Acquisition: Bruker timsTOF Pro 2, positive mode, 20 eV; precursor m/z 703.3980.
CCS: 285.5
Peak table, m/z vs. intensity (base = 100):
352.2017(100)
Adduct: [2M+H]+
Which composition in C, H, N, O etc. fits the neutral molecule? C21H25N3O2
MS2 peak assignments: 352.2017 C21H26N3O2+
